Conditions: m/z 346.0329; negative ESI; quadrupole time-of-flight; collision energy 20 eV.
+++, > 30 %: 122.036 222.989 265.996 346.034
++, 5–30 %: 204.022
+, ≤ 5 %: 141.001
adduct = [M-H]-
candidate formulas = C15H13N3O3S2 (+1.0 ppm), C10H5F4N7O3 (+3.4 ppm), C14H9F4NO5 (-4.3 ppm), C19H9NO6 (-8.1 ppm); 110 CHNOPSFCl formulas within 10 ppm
formula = C15H13N3O3S2
precursor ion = C15H12N3O3S2-
groups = amide, sulfone, benzene ring, thiophene, imidazole
smiles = O=C(NCc1ncc[nH]1)c1ccc(S(=O)(=O)c2ccccc2)s1
